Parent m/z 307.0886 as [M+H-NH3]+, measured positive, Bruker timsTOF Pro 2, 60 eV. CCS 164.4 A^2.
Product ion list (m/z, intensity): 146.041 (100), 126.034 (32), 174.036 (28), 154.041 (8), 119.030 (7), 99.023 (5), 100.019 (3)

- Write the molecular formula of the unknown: C18H14FN3O2
- Putative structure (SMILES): Cc1cccc(NC(=O)c2cc(F)cc3cccnc23)c1C(N)=O
